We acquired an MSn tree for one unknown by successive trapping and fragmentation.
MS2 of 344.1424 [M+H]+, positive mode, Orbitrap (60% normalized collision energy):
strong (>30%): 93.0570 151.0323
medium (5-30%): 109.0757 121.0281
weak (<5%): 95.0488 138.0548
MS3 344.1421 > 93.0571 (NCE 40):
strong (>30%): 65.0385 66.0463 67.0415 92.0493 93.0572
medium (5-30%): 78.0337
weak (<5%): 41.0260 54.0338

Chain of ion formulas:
C18H22N3O2S+ -(C12H15N2O2S)-> C6H7N+
Question: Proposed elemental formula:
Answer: C18H21N3O2S
Question: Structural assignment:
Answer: CC(C)COc1ccc(C(=O)NC(=S)NCc2cccnc2)cc1
